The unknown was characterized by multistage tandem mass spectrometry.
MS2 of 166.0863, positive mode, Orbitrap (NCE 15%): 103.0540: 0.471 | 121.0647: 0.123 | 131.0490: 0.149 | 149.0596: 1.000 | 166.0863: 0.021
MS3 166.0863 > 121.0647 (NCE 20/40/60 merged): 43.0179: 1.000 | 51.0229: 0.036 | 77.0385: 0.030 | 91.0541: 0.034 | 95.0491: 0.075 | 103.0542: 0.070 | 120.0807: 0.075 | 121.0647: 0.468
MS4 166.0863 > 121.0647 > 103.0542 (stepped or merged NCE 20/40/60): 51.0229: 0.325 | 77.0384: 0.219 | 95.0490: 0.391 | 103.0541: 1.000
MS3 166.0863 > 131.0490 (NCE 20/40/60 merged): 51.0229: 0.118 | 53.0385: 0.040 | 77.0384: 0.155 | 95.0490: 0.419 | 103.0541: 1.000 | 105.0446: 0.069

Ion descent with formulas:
C9H12NO2+ -(CH3NO)-> C8H9O+ -(H2O)-> C8H7+
C9H12NO2+ -(H5NO)-> C9H7O+
adduct	[M+H]+
formula	C9H11NO2
smiles	CC(N)(C(=O)O)c1ccccc1
